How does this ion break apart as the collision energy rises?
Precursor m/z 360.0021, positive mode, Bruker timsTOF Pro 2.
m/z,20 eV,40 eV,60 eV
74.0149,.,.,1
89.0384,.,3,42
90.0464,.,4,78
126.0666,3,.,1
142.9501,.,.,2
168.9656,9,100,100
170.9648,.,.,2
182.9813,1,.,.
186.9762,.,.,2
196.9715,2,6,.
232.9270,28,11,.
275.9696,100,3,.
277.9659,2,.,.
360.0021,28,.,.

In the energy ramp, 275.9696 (C9H11BrNO2S+) starts as the base peak and 168.9656 (C7H6Br+) ends as it.
Adduct: [M+H]+
Assign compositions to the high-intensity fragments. 275.9696 C9H11BrNO2S+; 232.9270 C7H6BrO2S+; 168.9656 C7H6Br+; 90.0464 C7H6+; 89.0384 C7H5+
What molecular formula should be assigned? C12H14BrN3O3S
Proposed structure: Cc1noc(CN(C)S(=O)(=O)c2cc(Br)ccc2C)n1
